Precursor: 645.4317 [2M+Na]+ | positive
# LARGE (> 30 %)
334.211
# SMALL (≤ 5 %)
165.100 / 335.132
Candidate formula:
C16H29N3O3
Predicted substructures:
amide; tertiary amine; pyrrolidine
In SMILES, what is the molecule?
C1N(C(=O)CN(C)CC(=O)NC(C)C)CCC12CCCOC2
Title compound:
2-[methyl(2-{7-oxa-2-azaspiro[4.5]decan-2-yl}-2-oxoethyl)amino]-N-(propan-2-yl)acetamide
Which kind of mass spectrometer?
Bruker timsTOF Pro 2
Which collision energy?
60 eV
Collision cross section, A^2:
265.2
